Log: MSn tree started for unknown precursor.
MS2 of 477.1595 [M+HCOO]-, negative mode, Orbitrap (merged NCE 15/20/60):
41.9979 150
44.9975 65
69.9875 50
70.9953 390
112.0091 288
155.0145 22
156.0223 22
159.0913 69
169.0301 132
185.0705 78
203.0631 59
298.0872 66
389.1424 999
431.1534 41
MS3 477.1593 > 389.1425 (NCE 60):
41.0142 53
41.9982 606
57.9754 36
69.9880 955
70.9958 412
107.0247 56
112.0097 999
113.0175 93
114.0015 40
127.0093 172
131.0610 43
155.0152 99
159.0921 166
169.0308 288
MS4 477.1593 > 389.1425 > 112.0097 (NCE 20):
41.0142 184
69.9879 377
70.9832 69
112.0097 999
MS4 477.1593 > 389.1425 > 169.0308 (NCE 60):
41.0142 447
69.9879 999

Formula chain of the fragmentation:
C25H25N4O4S- -(C3H4O3)-> C22H21N4OS- -(C18H17N2O)-> C4H4N2S-
C25H25N4O4S- -(C3H4O3)-> C22H21N4OS- -(C16H14N)-> C6H7N3OS-
FORMULA	C24H24N4O2S
CLASS	Indoles
SMILES	[nH]1cc(CCNC(=O)c2sc(N(Cc3ccccc3)C(C)=O)nc2C)c2ccccc12
